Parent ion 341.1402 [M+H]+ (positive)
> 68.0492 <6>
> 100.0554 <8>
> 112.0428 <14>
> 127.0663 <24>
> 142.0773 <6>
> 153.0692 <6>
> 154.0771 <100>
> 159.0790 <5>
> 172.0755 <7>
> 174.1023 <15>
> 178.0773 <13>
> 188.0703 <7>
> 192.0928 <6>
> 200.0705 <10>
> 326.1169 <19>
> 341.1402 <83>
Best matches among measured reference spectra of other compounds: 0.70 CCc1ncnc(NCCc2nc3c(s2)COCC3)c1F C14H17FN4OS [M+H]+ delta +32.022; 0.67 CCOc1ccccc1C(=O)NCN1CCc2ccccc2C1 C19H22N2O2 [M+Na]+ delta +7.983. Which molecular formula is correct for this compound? C18H17FN4O2. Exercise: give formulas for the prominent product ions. 326.1169 C17H15FN4O2+; 200.0705 C12H10NO2+; 188.0703 C11H10NO2+; 178.0773 C9H9FN3+; 174.1023 C10H12N3+; 154.0771 C7H9FN3+; 127.0663 C6H8FN2+; 112.0428 C5H5FN2+. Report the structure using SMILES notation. CCc1ncnc(N2CC3C(=O)N(c4ccccc4)C(=O)C3C2)c1F. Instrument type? Orbitrap ID-X. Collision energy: 60% (normalized).
